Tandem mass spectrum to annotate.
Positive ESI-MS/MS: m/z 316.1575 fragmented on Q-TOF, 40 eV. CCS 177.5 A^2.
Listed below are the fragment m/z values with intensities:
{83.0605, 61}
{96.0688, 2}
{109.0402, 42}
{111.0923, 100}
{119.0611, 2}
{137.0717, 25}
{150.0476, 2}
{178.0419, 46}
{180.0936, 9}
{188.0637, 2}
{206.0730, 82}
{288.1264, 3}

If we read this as [M+H]+, the neutral should be 316.1575 - 1.0073 = 315.1502 Da.
Searched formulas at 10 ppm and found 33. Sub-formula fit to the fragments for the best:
C18H22ClN3 0.0 ppm, 100%
C13H19F2N5O2 -1.5 ppm, 100%
C16H18FN5O +2.2 ppm, 100%
C16H21N5S -4.9 ppm, 100%
Tie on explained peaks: C16H18FN5O vs C18H22ClN3. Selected C16H18FN5O at +2.2 ppm, RDBE 10.
With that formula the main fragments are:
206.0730 C10H9FN3O+, loss of C6H10N2
178.0419 C8H5FN3O+, loss of C8H14N2
111.0923 C6H11N2+, loss of C10H8FN3O
109.0402 C5H5N2O+, loss of C11H14FN3
83.0605 C4H7N2+, loss of C12H12FN3O
Each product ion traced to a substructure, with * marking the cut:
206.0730 *C(=O)Nc1nc2ccc(F)cc2n1CC
178.0419 *C(=O)Nc1nc2ccc(F)cc2n1*
111.0923 *c1cc(C)nn1CC
109.0402 *C(=O)c1cc(C)nn1*
Structure: CCn1nc(C)cc1C(=O)Nc1nc2ccc(F)cc2n1CC (C16H18FN5O).
